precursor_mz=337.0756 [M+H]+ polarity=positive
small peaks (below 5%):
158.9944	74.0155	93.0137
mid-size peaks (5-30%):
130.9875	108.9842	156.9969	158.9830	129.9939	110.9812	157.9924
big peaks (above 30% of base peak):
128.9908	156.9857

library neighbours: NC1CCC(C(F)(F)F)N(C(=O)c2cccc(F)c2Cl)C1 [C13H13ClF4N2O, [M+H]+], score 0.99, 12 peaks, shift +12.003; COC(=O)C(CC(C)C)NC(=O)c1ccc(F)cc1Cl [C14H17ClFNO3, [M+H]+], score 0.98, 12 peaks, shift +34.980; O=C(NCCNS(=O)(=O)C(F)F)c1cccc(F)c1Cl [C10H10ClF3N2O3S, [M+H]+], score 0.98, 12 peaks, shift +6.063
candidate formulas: C8H16Cl2F2N6O2 (+1.0 ppm), C16H14ClFN2O3 (+1.9 ppm), C19H13ClN2O2 (+5.3 ppm); 108 CHNOPSFCl formulas within 10 ppm
formula: C16H14ClFN2O3
fragments: 156.9857 C7H3ClFO+, 128.9908 C6H3ClF+, 108.9842 C6H2Cl+, 93.0137 C6H2F+, 74.0155 C6H2+
smiles: COC(=O)CN(C(=O)c1cccc(F)c1Cl)c1cccc(C)n1
name: methyl 2-[1-(2-chloro-3-fluorophenyl)-N-(6-methylpyridin-2-yl)formamido]acetate
instrument: Bruker timsTOF Pro 2
collision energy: 60 eV
ccs: 169.7
